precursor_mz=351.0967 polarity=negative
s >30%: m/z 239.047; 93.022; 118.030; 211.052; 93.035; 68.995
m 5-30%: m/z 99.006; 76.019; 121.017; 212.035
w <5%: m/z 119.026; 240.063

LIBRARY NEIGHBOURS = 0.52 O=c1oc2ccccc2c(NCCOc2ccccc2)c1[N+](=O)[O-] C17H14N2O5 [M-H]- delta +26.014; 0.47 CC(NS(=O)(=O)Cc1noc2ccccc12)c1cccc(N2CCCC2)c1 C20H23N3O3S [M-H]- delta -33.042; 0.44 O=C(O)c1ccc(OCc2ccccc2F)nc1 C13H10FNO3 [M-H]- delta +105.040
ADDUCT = [M-H]-
FORMULA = C17H15F3N2O3
RDBE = 10
GROUPS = amide, benzene ring, pyridine, trifluoromethyl
SMILES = C(=O)(NC1CCOc2ccccc21)c1ccc(OCC(F)(F)F)nc1
NAME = N-(3,4-dihydro-2H-1-benzopyran-4-yl)-6-(2,2,2-trifluoroethoxy)pyridine-3-carboxamide
INSTRUMENT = Bruker timsTOF Pro 2
COLLISION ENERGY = 60 eV
CCS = 183.8
